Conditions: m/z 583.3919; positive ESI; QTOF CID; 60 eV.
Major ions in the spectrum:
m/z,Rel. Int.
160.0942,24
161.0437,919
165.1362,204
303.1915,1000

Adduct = [2M+Na]+
Formula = C13H24N6O
Smiles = CC(C)C1CN(C)CCN1C(=O)NCc1ncn(C)n1
